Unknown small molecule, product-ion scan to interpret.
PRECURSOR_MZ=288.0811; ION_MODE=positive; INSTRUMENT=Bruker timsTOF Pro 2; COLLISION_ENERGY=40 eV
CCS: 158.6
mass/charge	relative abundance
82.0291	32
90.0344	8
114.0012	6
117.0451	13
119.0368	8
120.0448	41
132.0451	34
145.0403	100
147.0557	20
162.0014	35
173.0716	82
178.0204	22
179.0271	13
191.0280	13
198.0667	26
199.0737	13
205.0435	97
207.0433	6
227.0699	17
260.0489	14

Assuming [M+H]+, what neutral mass results? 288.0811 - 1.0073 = 287.0738 Da.
Note: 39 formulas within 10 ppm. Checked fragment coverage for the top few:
C11H14FN3O3S -0.6 ppm, 90%
C6H15ClFN7OS +2.4 ppm, 96%
C14H13N3O2S +3.4 ppm, 100%
C9H14ClN7S +6.4 ppm, 92%
C7H16ClFN5O2P +8.4 ppm, 86%
Going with C14H13N3O2S here - most fragments fit it, +3.4 ppm off, RDBE 10.
Fragments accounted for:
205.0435 C10H9N2OS+, loss of C4H5NO
178.0204 C8H6N2OS+, loss of C6H8NO
173.0716 C10H9N2O+, loss of C4H5NOS
162.0014 C8H4NOS+, loss of C6H10N2O
147.0557 C8H7N2O+, loss of C6H7NOS
145.0403 C8H5N2O+, loss of C6H9NOS
82.0291 C4H4NO+, loss of C10H10N2OS
Putative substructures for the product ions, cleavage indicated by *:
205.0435 *Sc1nc2ccccc2c(=O)n1CC
178.0204 *Sc1nc2ccccc2c(=O)n1*
173.0716 *c1nc2ccccc2c(=O)n1CC
147.0557 *c1nc2ccccc2c(=O)n1*
Solution: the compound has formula C14H13N3O2S and SMILES CCn1c(SCc2ccon2)nc2ccccc2c1=O.
